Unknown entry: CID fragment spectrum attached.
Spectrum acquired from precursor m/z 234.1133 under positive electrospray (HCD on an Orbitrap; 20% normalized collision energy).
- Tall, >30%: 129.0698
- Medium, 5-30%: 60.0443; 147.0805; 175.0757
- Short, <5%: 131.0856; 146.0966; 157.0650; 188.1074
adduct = [M+H]+
formula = C13H15NO3
class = Benzenoids > Naphthalenes
name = 1-acetamido-1,2,3,4-tetrahydronaphthalene-1-carboxylic acid
smiles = CC(=O)NC1(C(=O)O)CCCc2ccccc21
